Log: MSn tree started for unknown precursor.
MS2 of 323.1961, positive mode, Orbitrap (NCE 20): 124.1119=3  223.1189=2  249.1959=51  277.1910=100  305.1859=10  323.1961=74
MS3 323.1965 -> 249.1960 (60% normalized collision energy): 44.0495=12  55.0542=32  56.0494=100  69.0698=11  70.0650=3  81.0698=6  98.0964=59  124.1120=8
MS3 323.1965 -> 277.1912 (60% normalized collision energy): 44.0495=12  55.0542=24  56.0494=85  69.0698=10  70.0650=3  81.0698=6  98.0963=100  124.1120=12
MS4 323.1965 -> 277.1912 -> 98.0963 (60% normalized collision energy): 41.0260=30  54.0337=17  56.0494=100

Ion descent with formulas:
C17H27N2O4+ -(C2H2O3)-> C15H25N2O+
C17H27N2O4+ -(CH2O2)-> C16H25N2O2+ -(C10H13NO2)-> C6H12N+
1. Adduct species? [M+H]+
2. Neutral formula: C17H26N2O4
3. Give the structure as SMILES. CCCC(C(=O)O)N1C(=O)C2CC3CCCCC3N2C(=O)C1C
4. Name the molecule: Perindoprilat Lactam A
